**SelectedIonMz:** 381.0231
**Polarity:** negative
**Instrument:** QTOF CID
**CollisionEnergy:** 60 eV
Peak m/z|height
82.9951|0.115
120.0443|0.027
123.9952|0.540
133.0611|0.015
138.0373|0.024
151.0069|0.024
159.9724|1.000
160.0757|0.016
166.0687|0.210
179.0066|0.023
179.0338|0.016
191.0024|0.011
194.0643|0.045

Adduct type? [M-H]-. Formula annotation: C17H16Cl2N2O2S. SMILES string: O=C(Nc1ccc(Cl)cc1Cl)C1CCCCN1C(=O)c1ccsc1.
